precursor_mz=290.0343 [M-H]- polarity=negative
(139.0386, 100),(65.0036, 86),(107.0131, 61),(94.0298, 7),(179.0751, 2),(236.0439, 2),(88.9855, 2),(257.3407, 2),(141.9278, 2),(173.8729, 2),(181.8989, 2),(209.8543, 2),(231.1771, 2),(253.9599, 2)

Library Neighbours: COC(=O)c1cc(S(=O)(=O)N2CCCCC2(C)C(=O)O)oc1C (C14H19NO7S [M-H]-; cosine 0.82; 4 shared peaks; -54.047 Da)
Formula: C10H13NO7S
Fragments: 139.0386 C7H7O3-, 107.0131 C6H3O2-
Smiles: COC(=O)c1cc(S(=O)(=O)N(C)CC(=O)O)oc1C
Instrument: Bruker timsTOF Pro 2
Collision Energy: 60 eV
Ccs: 168.9
